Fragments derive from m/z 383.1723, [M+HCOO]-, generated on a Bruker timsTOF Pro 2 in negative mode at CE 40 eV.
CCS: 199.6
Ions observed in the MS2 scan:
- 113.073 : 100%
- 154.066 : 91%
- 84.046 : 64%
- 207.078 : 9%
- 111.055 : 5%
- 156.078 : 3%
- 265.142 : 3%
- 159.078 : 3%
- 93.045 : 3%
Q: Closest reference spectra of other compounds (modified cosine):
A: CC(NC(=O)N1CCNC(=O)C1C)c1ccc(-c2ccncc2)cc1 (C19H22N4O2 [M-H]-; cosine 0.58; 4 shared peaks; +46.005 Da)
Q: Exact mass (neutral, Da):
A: 338.1743
Q: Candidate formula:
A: C19H22N4O2
Q: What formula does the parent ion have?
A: C20H23N4O4-
Q: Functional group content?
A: amide; urea; benzene ring; pyridine
Q: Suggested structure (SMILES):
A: CC(=O)NC1CN(C(=O)NC(C)c2ccc(-c3ccncc3)cc2)C1
